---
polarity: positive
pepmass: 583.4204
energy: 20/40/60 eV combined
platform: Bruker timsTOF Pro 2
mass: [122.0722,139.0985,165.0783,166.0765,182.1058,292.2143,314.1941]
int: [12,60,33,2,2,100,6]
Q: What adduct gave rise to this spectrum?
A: [2M+H]+
Q: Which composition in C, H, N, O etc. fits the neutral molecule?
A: C15H25N5O
Q: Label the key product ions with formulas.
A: 292.2143 C15H26N5O+, 165.0783 C7H9N4O+, 139.0985 C6H11N4+, 122.0722 C6H8N3+
Q: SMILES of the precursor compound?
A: CC(C)CC1(CNC(=O)NCc2nnc3n2CCC3)CC1
